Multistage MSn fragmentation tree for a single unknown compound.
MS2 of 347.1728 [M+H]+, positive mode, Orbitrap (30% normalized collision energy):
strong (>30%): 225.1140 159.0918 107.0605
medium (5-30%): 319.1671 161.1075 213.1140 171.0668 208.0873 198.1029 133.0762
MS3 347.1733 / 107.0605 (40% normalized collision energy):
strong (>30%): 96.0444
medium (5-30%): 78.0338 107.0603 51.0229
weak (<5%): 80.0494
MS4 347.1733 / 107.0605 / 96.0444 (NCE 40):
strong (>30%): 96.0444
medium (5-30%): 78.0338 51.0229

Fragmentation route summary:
C18H19N8+, minus C12H12N6 gives C6H7N2+
- Which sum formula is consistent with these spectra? C18H18N8
- SMILES: c1ccc(NCC2CCN(c3nc4ccccc4n4nnnc34)C2)nc1
